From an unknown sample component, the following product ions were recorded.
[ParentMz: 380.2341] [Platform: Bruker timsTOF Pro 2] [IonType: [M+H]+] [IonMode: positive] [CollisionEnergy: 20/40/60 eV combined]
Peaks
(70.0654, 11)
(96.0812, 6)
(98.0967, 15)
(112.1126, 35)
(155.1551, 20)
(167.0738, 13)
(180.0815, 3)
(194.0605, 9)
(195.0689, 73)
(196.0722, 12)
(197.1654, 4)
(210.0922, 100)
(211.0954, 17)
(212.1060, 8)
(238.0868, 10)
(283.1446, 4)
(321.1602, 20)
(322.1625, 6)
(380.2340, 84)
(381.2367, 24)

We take [M+H]+, so the intact neutral weighs 380.2341 - 1.0073 = 379.2268 Da.
Of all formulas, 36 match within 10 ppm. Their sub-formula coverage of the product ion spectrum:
C23H29N3O2 +2.2 ppm, 83%
C13H27F2N9O2 +3.3 ppm, 60%
C18H30ClN7 +4.5 ppm, 79%
C16H34FN5S2 +7.5 ppm, 76%
On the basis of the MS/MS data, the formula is C23H29N3O2 (+2.2 ppm; 11 rings and double bonds).
Fragment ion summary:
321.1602 C20H21N2O2+, loss of C3H9N
210.0922 C14H12NO+, loss of C9H18N2O
195.0689 C13H9NO+, loss of C10H21N2O
155.1551 C9H19N2+, loss of C14H11NO2
112.1126 C7H14N+, loss of C16H16N2O2
Proposed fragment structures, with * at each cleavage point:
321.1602 *C1CCN(Cc2cc(-c3c(OC)ccc4ccccc34)no2)CC1
210.0922 *Cc1cc(-c2c(*)ccc3ccccc23)no1
195.0689 *c1cc(-c2c(*)ccc3ccccc23)no1
155.1551 *CN1CCC(NC(C)C)CC1
Best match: 1-{[3-(2-methoxynaphthalen-1-yl)-1,2-oxazol-5-yl]methyl}-N-(propan-2-yl)piperidin-4-amine (C23H29N3O2), SMILES COc1ccc2ccccc2c1-c1cc(CN2CCC(NC(C)C)CC2)on1
